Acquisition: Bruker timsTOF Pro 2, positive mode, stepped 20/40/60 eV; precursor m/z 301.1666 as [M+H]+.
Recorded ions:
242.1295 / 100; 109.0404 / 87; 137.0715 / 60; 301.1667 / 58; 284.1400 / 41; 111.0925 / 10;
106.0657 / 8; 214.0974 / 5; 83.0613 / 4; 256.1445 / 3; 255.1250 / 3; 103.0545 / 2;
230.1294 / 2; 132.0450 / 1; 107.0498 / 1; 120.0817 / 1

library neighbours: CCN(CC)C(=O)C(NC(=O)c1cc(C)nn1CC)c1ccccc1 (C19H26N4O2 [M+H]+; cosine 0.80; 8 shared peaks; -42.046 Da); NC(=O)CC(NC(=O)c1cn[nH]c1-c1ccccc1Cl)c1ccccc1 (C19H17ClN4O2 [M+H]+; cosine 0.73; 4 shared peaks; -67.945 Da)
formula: C16H20N4O2
precursor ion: C16H21N4O2+
fragments: 284.1400 C16H18N3O2+, 242.1295 C14H16N3O+, 137.0715 C7H9N2O+, 111.0925 C6H11N2+, 109.0404 C5H5N2O+
neutral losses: H3N (ammonia) to 284.1400
smiles: CCn1nc(C)cc1C(=O)Nc1ccc(CCC(N)=O)cc1
